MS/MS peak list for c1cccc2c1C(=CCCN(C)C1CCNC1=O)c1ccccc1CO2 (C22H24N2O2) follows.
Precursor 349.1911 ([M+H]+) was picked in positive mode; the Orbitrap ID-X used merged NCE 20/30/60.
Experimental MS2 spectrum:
ProductMz I(rel)    Ion
70.065    7         C4H8N+
79.054    15        C6H7+
91.054    19        C7H7+
95.049    8         C6H7O+
107.049   100       C7H7O+
115.054   13        C9H7+
117.070   17        C9H9+
127.087   11        C6H11N2O+
129.070   9         C10H9+
141.070   14        C11H9+
142.078   6         C11H10+
153.102   7         C8H13N2O+
178.078   7         C14H10+
192.093   6         C15H12+
194.073   8         C14H10O+
202.078   15        C16H10+
207.117   8         C16H15+
220.088   10        C16H12O+
235.112   65        C17H15O+
349.191   52        C22H25N2O2+
